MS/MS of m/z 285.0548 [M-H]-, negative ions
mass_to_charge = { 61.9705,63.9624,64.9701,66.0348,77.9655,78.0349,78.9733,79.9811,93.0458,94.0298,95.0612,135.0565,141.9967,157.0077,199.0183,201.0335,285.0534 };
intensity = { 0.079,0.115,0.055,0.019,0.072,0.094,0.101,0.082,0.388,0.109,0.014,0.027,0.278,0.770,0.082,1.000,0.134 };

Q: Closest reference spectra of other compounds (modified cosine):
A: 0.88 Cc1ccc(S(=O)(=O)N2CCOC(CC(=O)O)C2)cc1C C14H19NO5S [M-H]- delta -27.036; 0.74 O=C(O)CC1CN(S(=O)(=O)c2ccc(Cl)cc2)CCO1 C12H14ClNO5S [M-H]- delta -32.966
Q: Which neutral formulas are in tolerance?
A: C11H14N2O5S (-0.9 ppm), C11H20ClFOS2 (-2.6 ppm), C8H12F2N2O7 (+2.9 ppm); 24 CHNOPSFCl formulas within 5 ppm
Q: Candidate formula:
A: C11H14N2O5S
Q: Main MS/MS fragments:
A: 201.0335 C7H9N2O3S-; 157.0077 C5H5N2O2S-; 141.9967 C5H4NO2S-; 94.0298 C5H4NO-; 79.9811 H2NO2S-; 78.9733 HNO2S-; 78.0349 C5H4N-; 63.9624 O2S-
Q: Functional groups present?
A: carboxylic acid, sulfonamide, pyridine, morpholine
Q: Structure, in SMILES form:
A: O=C(O)CC1CN(S(=O)(=O)c2cccnc2)CCO1
Q: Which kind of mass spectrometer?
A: Orbitrap ID-X, MSn scans merged into one pseudo-MS2
Q: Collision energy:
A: stepped or merged NCE 15/20/40/60
